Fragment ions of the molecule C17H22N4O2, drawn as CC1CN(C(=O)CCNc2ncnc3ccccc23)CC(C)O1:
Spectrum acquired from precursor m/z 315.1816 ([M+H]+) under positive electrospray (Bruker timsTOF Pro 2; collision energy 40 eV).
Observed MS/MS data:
strong (>30%): 158.072
medium (5-30%): 84.044 170.118
weak (<5%): 131.061 142.087 146.072 200.082 315.181
